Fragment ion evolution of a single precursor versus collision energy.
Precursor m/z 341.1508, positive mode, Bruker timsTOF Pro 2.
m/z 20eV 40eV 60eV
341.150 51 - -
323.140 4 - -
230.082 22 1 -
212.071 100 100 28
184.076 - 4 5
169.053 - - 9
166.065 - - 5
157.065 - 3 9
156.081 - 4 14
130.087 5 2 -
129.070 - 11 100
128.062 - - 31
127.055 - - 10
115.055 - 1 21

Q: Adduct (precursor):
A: [M+H]+
Q: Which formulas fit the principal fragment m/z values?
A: 230.082 C13H12NO3+, 212.071 C13H10NO2+, 156.081 C11H10N+
Q: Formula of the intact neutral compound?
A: C19H20N2O4
Q: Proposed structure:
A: Cc1[nH]c(=O)c(C(=O)N2CCCC(C(=O)O)C2)cc1-c1ccccc1
